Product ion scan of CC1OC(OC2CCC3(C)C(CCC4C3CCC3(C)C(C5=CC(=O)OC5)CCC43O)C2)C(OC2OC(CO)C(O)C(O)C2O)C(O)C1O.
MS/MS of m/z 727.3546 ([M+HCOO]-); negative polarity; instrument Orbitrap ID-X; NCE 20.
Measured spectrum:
strong (>30%): 161.0448 [C6H9O5-] 681.3470 [C35H53O13-]
medium (5-30%): 71.0133 [C3H3O2-] 101.0239 [C4H5O3-] 113.0238 [C5H5O3-] 519.2941 [C29H43O8-]
